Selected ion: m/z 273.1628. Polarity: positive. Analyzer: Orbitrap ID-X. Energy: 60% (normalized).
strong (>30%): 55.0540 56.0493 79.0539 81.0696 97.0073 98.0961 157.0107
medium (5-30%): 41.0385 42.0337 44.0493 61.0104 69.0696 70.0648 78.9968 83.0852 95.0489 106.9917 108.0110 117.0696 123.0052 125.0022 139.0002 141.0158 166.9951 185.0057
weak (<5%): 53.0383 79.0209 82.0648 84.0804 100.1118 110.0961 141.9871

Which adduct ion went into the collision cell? [M+H-H2O]+
Determine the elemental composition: C13H26N2O3S
Annotation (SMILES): CC1CCN(S(=O)(=O)N(C)CC2(O)CCCC2)CC1
